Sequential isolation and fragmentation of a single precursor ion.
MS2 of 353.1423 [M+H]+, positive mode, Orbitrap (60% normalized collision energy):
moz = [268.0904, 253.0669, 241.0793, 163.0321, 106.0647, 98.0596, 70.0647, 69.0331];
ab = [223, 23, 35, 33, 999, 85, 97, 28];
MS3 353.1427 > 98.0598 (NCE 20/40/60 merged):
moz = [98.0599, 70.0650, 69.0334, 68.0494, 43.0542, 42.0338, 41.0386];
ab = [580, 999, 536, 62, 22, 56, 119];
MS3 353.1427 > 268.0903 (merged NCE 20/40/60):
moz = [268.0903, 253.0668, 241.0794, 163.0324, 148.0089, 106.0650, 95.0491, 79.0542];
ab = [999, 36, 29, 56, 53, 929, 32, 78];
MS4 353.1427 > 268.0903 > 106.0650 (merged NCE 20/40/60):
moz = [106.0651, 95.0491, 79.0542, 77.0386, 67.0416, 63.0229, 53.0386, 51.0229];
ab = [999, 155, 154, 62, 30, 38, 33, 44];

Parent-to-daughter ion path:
C19H21N4OS+ -(C14H13N3S)-> C5H8NO+
C19H21N4OS+ -(C4H7NO)-> C15H14N3S+ -(C8H6N2S)-> C7H8N+
Formula	C19H20N4OS
Smiles	c1cc(CN2CCCC2=O)ccc1Nc1ncnc2sc(CC)cc12
